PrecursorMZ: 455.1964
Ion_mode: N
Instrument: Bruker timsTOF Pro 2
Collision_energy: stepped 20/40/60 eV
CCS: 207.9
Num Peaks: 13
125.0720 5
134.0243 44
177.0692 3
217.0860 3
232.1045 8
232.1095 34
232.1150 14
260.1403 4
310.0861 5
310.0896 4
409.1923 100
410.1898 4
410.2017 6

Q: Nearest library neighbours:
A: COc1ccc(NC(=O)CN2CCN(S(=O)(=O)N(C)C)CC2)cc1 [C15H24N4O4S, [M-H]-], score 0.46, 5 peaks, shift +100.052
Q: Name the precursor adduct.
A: [M+HCOO]-
Q: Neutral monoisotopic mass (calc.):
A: 410.1988
Q: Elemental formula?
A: C19H30N4O4S
Q: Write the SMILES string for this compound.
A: COc1ccc(NC(=O)CN2CCN(S(=O)(=O)N3CCCCCC3)CC2)cc1
